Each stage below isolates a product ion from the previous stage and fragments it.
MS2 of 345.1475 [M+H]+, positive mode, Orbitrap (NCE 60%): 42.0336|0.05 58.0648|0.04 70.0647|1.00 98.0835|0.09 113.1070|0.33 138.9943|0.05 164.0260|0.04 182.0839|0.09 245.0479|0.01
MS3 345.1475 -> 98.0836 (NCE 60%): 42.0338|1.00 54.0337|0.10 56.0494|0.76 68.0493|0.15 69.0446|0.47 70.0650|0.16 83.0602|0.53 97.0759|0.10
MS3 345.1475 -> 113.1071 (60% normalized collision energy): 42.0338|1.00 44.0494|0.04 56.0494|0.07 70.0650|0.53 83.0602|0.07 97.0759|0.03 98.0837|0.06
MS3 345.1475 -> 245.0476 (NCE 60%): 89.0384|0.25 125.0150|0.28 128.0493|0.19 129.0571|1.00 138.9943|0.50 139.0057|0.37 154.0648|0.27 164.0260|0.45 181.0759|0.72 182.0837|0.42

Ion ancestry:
C18H22ClN4O+ -(C13H12ClN2O)-> C5H10N2+
C18H22ClN4O+ -(C12H9ClN2O)-> C6H13N2+
C18H22ClN4O+ -(C5H12N2)-> C13H10ClN2O+
Formula	C18H21ClN4O
Smiles	CN1CCN(CC(C#N)Cc2cc(-c3ccccc3Cl)on2)CC1
